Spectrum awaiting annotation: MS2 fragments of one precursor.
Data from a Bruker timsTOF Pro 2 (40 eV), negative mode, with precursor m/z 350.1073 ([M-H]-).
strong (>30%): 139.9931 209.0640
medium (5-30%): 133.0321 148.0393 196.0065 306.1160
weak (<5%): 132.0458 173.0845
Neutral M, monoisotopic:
351.1140
Elemental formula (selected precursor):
C17H20NO5S-
Give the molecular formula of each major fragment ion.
306.1160 C16H20NO3S-; 209.0640 C11H13O2S-; 196.0065 C8H6NO3S-; 139.9931 C6H4O2S-; 133.0321 C5H9O2S-
Give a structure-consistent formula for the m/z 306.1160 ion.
C16H20NO3S-
Which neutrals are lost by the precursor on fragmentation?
CO2 (carbon dioxide) to 306.1160
Formula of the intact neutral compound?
C17H21NO5S
Unsaturation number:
8
Which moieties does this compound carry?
carboxylic acid; amide; sulfone; benzene ring; pyrrolidine
Structural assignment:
O=C(O)C1CCN(C(=O)c2ccc(S(=O)(=O)C3CCCC3)cc2)C1
